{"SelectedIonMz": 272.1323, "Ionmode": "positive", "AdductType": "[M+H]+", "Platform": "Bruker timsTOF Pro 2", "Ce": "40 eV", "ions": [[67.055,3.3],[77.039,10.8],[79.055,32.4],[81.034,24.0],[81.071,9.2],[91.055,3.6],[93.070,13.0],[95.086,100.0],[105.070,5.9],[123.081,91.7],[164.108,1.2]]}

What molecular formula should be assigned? C13H21NO3S. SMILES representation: O=C(NC1CCCS(=O)(=O)C1)C1C2CCCCC21.
